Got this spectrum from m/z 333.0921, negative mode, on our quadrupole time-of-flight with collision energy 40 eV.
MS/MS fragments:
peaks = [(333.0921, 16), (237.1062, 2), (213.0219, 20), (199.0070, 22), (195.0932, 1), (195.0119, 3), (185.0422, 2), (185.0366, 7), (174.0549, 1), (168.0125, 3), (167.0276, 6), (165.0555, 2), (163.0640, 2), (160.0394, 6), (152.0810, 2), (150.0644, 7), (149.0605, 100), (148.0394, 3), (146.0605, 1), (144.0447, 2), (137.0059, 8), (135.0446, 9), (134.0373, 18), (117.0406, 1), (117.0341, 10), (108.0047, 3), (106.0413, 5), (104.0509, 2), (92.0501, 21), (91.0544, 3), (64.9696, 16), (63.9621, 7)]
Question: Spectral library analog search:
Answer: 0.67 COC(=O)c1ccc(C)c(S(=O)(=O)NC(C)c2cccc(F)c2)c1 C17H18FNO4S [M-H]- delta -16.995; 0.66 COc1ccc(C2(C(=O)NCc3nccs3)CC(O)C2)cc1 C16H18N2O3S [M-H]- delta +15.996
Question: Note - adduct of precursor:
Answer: [M-H]-
Question: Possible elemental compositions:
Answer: C16H18N2O4S (+1.9 ppm), C9H19FN2O10 (-9.0 ppm), C11H22ClF2N2O3P (-9.2 ppm); 88 CHNOPSFCl formulas within 10 ppm
Question: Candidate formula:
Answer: C16H18N2O4S
Question: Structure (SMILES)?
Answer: COC(=O)c1cccc(S(=O)(=O)NCc2ccc(C)nc2)c1C
